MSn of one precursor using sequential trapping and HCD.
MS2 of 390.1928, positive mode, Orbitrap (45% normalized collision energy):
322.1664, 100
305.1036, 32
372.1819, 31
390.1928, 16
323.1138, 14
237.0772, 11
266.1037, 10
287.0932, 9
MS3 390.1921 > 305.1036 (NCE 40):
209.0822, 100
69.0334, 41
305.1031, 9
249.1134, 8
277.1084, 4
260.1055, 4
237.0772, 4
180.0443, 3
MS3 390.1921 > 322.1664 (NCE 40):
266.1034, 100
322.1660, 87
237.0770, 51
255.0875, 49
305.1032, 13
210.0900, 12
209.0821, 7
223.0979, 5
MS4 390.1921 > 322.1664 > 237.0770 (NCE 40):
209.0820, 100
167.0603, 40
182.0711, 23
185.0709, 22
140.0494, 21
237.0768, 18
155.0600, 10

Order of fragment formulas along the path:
C22H24N5O2+ -(C5H11N)-> C17H13N4O2+
C22H24N5O2+ -(C4H4O)-> C18H20N5O+ -(C5H11N)-> C13H9N4O+
1. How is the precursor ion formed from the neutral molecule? [M+H]+
2. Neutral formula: C22H23N5O2
3. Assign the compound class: Phenylpyridines
4. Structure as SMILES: CC1(C)CN(C(=O)c2ccc(-c3cccc4nc(NC(=O)C5CC5)nn34)cc2)C1
5. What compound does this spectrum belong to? Solcitinib
